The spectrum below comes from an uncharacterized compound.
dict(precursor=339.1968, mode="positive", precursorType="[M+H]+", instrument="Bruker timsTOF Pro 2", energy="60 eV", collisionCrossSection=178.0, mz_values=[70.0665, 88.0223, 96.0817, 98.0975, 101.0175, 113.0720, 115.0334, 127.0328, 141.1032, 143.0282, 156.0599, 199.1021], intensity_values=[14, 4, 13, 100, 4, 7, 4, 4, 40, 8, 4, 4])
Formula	C15H26N6OS
Groups	tertiary amine, urea, piperidine, piperazine
Smiles	CCc1nsc(N2CCN(C(=O)NC3CCN(C)CC3)CC2)n1
